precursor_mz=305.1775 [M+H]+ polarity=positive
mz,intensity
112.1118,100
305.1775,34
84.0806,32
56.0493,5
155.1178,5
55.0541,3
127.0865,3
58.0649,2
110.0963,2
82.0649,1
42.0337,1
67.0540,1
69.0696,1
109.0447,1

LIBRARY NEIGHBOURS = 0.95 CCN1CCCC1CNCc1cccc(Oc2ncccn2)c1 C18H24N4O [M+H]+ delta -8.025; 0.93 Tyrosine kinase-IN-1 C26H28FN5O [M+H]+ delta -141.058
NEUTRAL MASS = 304.1699
CANDIDATE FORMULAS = C8H23ClF2N8 (0.0 ppm), C16H21FN4O (+0.9 ppm), C18H25ClN2 (-1.3 ppm), C14H26FN2O2P (-4.5 ppm); 8 CHNOPSFCl formulas within 5 ppm
FORMULA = C16H21FN4O
PRECURSOR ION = C16H22FN4O+
FRAGMENTS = 112.1118 C7H14N+, 84.0806 C5H10N+, 56.0493 C3H6N+
SMILES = CCN1CCCC1CNc1nnc(Cc2ccccc2F)o1
INSTRUMENT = Orbitrap ID-X
COLLISION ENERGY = stepped or merged NCE 20/30/60
